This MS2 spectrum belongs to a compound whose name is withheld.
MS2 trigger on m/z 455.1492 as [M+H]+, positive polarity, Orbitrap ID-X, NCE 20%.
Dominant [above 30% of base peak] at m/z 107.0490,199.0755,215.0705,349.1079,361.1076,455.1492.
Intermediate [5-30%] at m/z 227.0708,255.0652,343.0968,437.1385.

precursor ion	C28H23O6+
fragments	361.1076 C22H17O5+; 349.1079 C21H17O5+; 215.0705 C13H11O3+; 199.0755 C13H11O2+; 107.0490 C7H7O+
formula	C28H22O6
rdbe	18
np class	Shikimates and Phenylpropanoids / Stilbenoids / Oligomeric stibenes
smiles	c1cc(C2Oc3cc(O)cc(C=Cc4ccc(O)cc4)c3C2c2cc(O)cc(O)c2)ccc1O
name	Epsilon-viniferin
